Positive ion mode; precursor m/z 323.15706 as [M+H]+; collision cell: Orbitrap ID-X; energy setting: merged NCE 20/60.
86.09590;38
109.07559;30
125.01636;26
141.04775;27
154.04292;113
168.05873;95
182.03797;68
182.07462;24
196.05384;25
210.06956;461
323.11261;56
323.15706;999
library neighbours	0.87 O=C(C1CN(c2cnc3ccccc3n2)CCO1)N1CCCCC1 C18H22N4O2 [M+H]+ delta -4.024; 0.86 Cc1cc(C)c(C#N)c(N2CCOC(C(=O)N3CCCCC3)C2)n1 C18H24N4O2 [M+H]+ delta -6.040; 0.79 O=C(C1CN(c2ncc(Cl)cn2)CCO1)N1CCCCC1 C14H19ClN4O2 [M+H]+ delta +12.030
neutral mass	322.1504
formula	C20H22N2S
fragments	86.09590 C5H12N+
smiles	CN(C)CCCC1c2ccccc2Sc2ccccc2C1C#N
